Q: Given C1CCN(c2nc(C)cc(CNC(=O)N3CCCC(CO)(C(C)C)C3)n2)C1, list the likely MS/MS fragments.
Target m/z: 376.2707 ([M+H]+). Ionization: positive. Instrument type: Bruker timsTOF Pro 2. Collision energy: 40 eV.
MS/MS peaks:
strong (>30%): 219.1247
medium (5-30%): 158.1546 176.1187
Ion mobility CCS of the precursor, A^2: 194.7
